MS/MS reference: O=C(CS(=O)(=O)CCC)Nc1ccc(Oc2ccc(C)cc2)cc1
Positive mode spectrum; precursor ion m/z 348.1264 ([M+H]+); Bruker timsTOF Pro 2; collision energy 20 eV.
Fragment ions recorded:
High (above 30% of base peak): 200.1077 [C13H14NO+],223.1002,241.1108 [C15H15NO2+],330.1172 [C18H20NO3S+],348.1278 [C18H22NO4S+]. Mid (5-30%): 199.1003,242.0855 [C11H16NO3S+]. Low (below 5%): 107.0502 [C7H7O+],149.0274 [C5H9O3S+],197.0970,241.0775 [C11H15NO3S+].
CCS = 191.8
